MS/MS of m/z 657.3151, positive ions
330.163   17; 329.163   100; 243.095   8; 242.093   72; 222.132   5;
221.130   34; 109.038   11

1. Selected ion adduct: [2M+H]+
2. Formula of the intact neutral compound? C17H20N4O3
3. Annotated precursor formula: C34H41N8O6+
4. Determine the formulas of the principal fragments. 329.163 C17H21N4O3+, 242.093 C13H12N3O2+, 221.130 C12H17N2O2+, 109.038 C5H5N2O+
5. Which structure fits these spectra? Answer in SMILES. c1(C(=O)N2CCOCC2)cc(NC(=O)c2c[nH]c(C)n2)ccc1C
6. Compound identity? 2-methyl-N-[4-methyl-3-(morpholine-4-carbonyl)phenyl]-1H-imidazole-4-carboxamide
7. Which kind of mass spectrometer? Bruker timsTOF Pro 2
8. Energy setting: 40 eV
9. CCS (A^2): 263.0
